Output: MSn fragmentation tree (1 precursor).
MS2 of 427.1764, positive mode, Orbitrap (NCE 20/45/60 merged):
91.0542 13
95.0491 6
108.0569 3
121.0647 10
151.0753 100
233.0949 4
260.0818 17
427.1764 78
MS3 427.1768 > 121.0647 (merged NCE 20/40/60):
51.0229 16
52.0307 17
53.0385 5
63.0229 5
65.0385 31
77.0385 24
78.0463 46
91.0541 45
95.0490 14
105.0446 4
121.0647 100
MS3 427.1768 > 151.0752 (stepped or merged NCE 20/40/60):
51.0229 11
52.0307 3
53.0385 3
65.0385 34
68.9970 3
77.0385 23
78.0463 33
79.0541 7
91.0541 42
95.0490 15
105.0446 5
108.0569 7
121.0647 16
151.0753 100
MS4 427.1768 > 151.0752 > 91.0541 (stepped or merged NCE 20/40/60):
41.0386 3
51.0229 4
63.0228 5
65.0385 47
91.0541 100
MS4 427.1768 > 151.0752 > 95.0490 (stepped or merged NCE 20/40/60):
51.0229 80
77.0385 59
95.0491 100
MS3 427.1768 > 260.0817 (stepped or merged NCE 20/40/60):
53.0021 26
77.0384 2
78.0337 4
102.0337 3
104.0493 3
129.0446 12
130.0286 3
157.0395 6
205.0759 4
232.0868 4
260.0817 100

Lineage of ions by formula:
C25H23N4O3+ -(C17H14N4O2)-> C8H9O+
C25H23N4O3+ -(C16H12N4O)-> C9H11O2+ -(C2H4O2)-> C7H7+
C25H23N4O3+ -(C16H12N4O)-> C9H11O2+ -(C3H4O)-> C6H7O+
C25H23N4O3+ -(C9H13NO2)-> C16H10N3O+
ADDUCT	[M+H]+
FORMULA	C25H22N4O3
SMILES	COc1cc(CNC(=O)c2cnc(-c3ccccc3)nc2-c2ccncc2)cc(OC)c1
